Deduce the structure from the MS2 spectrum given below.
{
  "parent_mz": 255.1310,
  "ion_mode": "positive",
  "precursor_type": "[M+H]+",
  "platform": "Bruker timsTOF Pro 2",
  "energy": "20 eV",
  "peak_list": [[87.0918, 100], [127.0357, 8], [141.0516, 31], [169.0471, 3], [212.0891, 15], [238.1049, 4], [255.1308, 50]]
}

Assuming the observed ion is [M+H]+, M is 255.1310 - 1.0073 = 254.1237 Da.
My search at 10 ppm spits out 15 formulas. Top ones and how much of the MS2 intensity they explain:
C8H22N4OS2 +0.9 ppm, 76%
C8H14N8O2 -1.0 ppm, 62%
C13H16F2N2O +2.6 ppm, 100%
C7H18N4O6 +4.3 ppm, 79%
C6H13F3N8 +8.6 ppm, 86%
m/z 169.0471 unexplained by C6H13F3N8; explained by C13H16F2N2O as C9H7F2O+.
Assigned: C13H16F2N2O; ppm error +2.6; rings + double bonds 6.
Fragment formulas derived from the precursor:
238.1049 C13H14F2NO+, loss of ammonia (H3N)
212.0891 C11H12F2NO+, loss of C2H5N
141.0516 C8H7F2+, loss of C5H10N2O
127.0357 C7H5F2+, loss of C6H12N2O
87.0918 C4H11N2+, loss of C9H6F2O
Each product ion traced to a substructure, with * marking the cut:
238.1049 *CCN(CC*)C(=O)CCc1ccc(F)cc1F
141.0516 *CCc1ccc(F)cc1F
127.0357 *Cc1ccc(F)cc1F
87.0918 *N1CCNCC1
It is 3-(2,4-difluorophenyl)-1-(piperazin-1-yl)propan-1-one, C13H16F2N2O; SMILES string O=C(CCc1ccc(F)cc1F)N1CCNCC1.
